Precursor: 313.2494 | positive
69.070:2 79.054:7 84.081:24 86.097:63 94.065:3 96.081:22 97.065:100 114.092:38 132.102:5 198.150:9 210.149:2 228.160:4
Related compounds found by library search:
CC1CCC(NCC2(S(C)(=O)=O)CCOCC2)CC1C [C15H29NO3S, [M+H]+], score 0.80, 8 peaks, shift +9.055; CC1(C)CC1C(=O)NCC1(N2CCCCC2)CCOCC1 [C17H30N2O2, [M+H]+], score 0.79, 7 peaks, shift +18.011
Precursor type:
[M+H]+
Possible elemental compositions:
C17H32N2O3 (+2.7 ppm), C17H32F4 (-6.1 ppm), C10H29FN8O2 (+7.6 ppm), C12H30F2N6O (-8.9 ppm); 5 CHNOPSFCl formulas within 10 ppm
Molecular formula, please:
C17H32N2O3
Q: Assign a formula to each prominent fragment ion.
114.092 C6H12NO+; 97.065 C6H9O+; 86.097 C5H12N+
Which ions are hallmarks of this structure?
84.081 = tetrahydropyridinium (piperidine type)
Functional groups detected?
amide; alcohol; tertiary amine; piperidine
Which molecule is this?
2-hydroxy-3-methyl-N-{[4-(piperidin-1-yl)oxan-4-yl]methyl}pentanamide
Give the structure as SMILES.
CCC(C)C(O)C(=O)NCC1(N2CCCCC2)CCOCC1
Instrument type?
Bruker timsTOF Pro 2
Collision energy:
40 eV
CCS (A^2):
176.0
